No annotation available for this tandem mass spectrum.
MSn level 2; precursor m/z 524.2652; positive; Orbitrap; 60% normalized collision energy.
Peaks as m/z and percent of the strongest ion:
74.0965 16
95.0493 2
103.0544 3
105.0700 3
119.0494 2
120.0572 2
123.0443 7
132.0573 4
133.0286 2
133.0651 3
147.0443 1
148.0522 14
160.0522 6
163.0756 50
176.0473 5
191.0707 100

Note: [M+H]+ assumed; M = 524.2652 - 1.0073 = 523.2579 Da.
Formula: C30H37NO7, +1.8 ppm, RDBE 13 (one of 114 candidates at 5 ppm).
So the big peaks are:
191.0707 C11H11O3+, loss of C19H27NO4
176.0473 C10H8O3+, loss of C20H30NO4
163.0756 C10H11O2+, loss of C20H27NO5
160.0522 C10H8O2+, loss of C20H30NO5
148.0522 C9H8O2+, loss of C21H30NO5
123.0443 C7H7O2+, loss of C23H31NO5
74.0965 C4H12N+, loss of C26H26O7
Pretty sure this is TML-6, C30H37NO7, SMILES CCN(CC)C(=O)CC(C)(C(=O)C=Cc1ccc(OC)c(OC)c1)C(=O)C=Cc1ccc(OC)c(OC)c1.
